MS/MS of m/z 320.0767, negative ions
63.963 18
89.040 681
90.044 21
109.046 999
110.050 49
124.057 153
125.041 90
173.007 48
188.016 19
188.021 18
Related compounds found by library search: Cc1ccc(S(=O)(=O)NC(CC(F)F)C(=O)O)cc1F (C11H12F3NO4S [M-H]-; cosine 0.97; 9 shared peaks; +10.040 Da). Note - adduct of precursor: [M-H]-. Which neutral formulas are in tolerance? C16H16FNO3S (+1.5 ppm), C10H22Cl2FN3OS (-1.5 ppm), C16H11N5O3 (-6.9 ppm), C13H20FNO3S2 (-9.0 ppm); 67 CHNOPSFCl formulas within 10 ppm. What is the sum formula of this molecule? C16H16FNO3S. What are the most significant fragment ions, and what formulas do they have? 173.007 C7H6FO2S-; 109.046 C7H6F-; 89.040 C7H5-. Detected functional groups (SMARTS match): alcohol; sulfonamide; benzene ring; aryl fluoride. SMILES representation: Cc1cc(F)cc(S(=O)(=O)NC2c3ccccc3CC2O)c1. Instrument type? Bruker timsTOF Pro 2. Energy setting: 60 eV. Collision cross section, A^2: 170.9.
